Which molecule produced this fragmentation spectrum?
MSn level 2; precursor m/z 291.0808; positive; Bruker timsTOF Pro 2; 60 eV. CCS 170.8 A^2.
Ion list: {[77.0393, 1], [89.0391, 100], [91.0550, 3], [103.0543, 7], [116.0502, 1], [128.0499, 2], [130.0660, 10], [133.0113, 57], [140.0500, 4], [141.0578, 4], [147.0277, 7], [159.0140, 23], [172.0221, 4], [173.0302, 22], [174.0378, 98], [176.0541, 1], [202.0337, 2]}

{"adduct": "[M+H]+", "formula": "C14H14N2O3S", "smiles": "Cc1nc(-c2cccc(C(=O)NCCC(=O)O)c2)cs1"}
